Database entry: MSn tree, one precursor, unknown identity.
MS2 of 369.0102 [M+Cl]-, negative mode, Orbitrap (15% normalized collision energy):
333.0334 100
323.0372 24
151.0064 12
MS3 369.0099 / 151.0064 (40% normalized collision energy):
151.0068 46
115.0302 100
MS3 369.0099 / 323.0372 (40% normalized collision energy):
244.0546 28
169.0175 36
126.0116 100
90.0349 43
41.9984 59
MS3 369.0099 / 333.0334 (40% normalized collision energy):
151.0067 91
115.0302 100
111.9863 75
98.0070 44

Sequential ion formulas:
C13H11Cl2N6OS-, minus NS gives C13H11Cl2N5O-
C13H11Cl2N6OS-, minus ClH gives C13H10ClN6OS-
FORMULA: C13H11ClN6OS
SMILES: Cc1ncc(CNC(=O)c2ccc(-n3cnnn3)cc2Cl)s1
